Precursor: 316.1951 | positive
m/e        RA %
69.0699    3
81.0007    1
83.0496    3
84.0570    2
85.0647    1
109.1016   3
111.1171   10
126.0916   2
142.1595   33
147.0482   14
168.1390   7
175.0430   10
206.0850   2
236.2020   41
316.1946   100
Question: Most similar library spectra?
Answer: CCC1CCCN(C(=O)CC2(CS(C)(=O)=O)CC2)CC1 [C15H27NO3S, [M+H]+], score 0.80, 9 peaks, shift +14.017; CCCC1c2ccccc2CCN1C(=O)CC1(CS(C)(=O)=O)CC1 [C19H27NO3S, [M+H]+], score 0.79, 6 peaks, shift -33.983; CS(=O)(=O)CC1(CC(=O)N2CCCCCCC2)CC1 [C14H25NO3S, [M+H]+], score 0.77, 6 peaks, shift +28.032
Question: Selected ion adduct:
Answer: [M+H]+
Question: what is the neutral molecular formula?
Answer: C16H29NO3S
Question: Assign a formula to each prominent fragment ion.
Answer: 236.2020 C15H26NO+; 147.0482 C6H11O2S+; 142.1595 C9H20N+
Question: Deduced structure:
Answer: CC1CCC(CN(C)C(=O)CC2(CS(C)(=O)=O)CC2)CC1
Question: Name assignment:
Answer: 2-[1-(methanesulfonylmethyl)cyclopropyl]-N-methyl-N-[(4-methylcyclohexyl)methyl]acetamide
Question: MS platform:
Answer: Bruker timsTOF Pro 2
Question: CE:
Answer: stepped 20/40/60 eV
